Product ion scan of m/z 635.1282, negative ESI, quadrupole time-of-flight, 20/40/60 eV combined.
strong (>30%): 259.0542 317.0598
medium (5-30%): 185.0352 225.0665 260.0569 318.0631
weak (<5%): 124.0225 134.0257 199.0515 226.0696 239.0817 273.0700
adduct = [2M-H]-
neutral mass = 318.0674
formula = C15H14N2O4S
groups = carboxylic acid, amide, benzene ring, thiazole
smiles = O=C(O)COc1cccc(NC(=O)c2csc(C3CC3)n2)c1
